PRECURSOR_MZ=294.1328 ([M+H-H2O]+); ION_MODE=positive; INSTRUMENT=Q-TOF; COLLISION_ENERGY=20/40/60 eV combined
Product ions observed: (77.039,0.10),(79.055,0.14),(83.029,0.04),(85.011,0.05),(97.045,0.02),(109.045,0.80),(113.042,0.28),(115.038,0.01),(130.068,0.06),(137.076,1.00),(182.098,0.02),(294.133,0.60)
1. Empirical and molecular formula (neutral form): C16H22FNO2S
2. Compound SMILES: CC(C)(C(=O)NCC1(O)CCSCC1)c1cccc(F)c1
